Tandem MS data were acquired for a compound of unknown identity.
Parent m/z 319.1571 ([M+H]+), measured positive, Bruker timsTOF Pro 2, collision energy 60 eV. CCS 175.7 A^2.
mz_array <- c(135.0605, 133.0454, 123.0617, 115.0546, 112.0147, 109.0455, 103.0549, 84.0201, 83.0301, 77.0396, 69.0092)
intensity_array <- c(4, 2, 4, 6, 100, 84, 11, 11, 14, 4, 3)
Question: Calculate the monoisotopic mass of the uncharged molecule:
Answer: 318.1492
Question: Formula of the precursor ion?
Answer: C16H20FN4O2+
Question: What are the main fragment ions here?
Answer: 112.0147 C3H2N3O2+; 109.0455 C7H6F+; 84.0201 C2H2N3O+
Question: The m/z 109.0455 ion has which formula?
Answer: C7H6F+
Question: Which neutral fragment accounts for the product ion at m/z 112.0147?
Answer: C13H18FN
Question: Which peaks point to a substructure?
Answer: 109.0455 = fluorobenzyl
Question: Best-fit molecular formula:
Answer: C16H19FN4O2
Question: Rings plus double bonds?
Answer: 9
Question: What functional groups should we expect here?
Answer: amide; benzene ring; aryl fluoride
Question: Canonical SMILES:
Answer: O=C(NCC1(c2cccc(F)c2)CCCCC1)c1nc(=O)[nH][nH]1
